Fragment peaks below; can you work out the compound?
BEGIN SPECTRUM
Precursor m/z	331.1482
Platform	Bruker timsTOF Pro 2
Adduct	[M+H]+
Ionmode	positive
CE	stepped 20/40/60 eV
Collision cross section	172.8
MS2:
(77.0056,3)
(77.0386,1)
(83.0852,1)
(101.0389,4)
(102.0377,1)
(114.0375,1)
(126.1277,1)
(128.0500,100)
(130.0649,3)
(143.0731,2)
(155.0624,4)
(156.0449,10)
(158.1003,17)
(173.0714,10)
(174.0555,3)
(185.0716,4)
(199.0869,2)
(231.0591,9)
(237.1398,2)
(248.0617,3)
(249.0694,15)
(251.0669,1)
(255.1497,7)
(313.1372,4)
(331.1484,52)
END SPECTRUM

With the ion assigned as [M+H]+, the free molecule has mass 331.1482 - 1.0073 = 330.1409.
Only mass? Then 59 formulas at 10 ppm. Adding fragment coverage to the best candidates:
C9H24FN6O2PS +1.9 ppm, 94%
C13H17F3N6O -2.0 ppm, 71%
C18H22N2O2S +2.2 ppm, 97%
C8H20F2N8O2S +3.4 ppm, 94%
Equal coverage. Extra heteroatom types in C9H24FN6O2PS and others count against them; C18H22N2O2S stands (+2.2 ppm, RDBE 9).
Reading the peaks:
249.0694 C12H13N2O2S+, loss of C6H10
173.0714 C10H9N2O+, loss of C8H14OS
158.1003 C8H16NS+, loss of C10H7NO2
156.0449 C10H6NO+, loss of C8H17NOS
128.0500 C9H6N+, loss of C9H17NO2S
Fragment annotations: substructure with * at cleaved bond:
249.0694 *N(CCS(*)=O)C(=O)c1ccc2ccccc2n1
173.0714 *N(*)C(=O)c1ccc2ccccc2n1
156.0449 *C(=O)c1ccc2ccccc2n1
128.0500 *c1ccc2ccccc2n1
Confirmed: CCC1(CC)CN(C(=O)c2ccc3ccccc3n2)CCS1=O (C18H22N2O2S).
Stereoisomers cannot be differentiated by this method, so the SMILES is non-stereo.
